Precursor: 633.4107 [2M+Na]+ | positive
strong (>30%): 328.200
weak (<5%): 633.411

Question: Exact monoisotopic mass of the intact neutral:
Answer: 305.2103
Question: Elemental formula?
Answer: C17H27N3O2
Question: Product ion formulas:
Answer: 328.200 C17H27N3NaO2+
Question: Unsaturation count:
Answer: 6
Question: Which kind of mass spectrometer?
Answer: Bruker timsTOF Pro 2
Question: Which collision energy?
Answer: stepped 20/40/60 eV
Question: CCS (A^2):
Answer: 287.0
